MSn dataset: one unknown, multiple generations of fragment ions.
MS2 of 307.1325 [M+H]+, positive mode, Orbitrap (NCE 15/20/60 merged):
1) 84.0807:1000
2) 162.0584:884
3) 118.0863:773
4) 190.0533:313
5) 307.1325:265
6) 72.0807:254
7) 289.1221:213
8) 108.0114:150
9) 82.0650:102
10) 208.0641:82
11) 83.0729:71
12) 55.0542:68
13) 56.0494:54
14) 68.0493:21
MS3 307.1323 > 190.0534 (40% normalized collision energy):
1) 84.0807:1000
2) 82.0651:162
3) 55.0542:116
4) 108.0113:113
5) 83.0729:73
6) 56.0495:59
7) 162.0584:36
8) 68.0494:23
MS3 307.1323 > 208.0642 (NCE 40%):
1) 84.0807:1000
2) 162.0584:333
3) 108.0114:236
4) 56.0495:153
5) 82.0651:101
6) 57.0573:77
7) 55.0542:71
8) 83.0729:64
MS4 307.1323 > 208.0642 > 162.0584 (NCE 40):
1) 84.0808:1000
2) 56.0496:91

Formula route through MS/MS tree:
C12H23N2O5S+ -(C5H11NO2)-> C7H12NO3S+
{"formula": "C12H22N2O5S", "smiles": "CCCN(CC(=O)O)C(=O)C1CCN(S(C)(=O)=O)CC1"}
